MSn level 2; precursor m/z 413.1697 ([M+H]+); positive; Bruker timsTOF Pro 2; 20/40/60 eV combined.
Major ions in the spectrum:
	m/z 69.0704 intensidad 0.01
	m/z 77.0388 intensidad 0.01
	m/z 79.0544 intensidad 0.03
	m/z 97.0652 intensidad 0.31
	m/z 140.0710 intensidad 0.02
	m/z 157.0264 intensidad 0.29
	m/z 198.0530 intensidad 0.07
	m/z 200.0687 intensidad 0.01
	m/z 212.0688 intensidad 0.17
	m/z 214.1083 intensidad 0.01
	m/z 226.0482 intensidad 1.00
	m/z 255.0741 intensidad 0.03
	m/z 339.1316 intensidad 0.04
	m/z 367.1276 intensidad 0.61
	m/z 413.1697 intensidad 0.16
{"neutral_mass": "412.1610", "fragments": "367.1276 C18H18F3N2O3+, 339.1316 C17H18F3N2O2+, 226.0482 C11H7F3NO+, 198.0530 C10H7F3N+, 97.0652 C6H9O+, 79.0544 C6H7+", "neutral_losses": "C2H6O (ethanol) to 367.1276", "formula": "C20H23F3N2O4", "smiles": "O1CCCC(CNC(=O)c2cc3cc(C(F)(F)F)ccc3n2C)(C(=O)OCC)C1"}
